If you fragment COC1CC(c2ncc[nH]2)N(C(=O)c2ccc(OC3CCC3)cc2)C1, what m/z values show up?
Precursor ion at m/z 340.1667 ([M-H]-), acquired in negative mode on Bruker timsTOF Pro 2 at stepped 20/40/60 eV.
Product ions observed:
big peaks (above 30% of base peak)	308.141 [C18H18N3O2-]
mid-size peaks (5-30%)	105.046 [C6H5N2-] 190.088 [C11H12NO2-] 340.167 [C19H22N3O3-]
small peaks (below 5%)	117.022 [C7H3NO-] 117.046 [C7H5N2-] 118.030 [C7H4NO-] 133.065 [C9H9O-] 172.077 [C11H10NO-]
